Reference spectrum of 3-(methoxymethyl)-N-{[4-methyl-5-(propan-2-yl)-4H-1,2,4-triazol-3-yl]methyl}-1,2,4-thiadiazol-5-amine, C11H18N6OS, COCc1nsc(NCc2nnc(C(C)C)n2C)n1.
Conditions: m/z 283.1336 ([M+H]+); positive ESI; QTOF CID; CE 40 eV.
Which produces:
s, over 30%: 126.0126, 138.1032
m, 5 to 30%: 71.9910, 84.0817, 94.0655, 95.0735, 99.0016, 108.0814, 110.0719, 111.0796, 126.1031, 158.0388
